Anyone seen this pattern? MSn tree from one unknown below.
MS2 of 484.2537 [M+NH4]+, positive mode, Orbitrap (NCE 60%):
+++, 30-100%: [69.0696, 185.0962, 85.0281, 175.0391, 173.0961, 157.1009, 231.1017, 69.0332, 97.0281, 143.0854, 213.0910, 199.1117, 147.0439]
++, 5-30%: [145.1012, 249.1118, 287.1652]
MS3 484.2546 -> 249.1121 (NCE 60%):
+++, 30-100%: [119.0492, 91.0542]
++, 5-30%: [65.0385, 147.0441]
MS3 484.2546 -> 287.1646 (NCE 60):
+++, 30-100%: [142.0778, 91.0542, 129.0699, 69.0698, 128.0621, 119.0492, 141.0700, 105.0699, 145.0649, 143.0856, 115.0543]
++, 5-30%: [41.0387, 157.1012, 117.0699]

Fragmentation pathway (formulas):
C24H38NO9+ -(C10H21NO5)-> C14H17O4+
C24H38NO9+ -(C6H15NO6)-> C18H23O3+
Formula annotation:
C24H34O9
Assign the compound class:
Carbohydrates and carbohydrate conjugates
2D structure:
CC(C)=CCc1cc(OC2OC(CO)C(O)C(O)C2O)cc(CC=C(C)C)c1C(O)C(=O)O
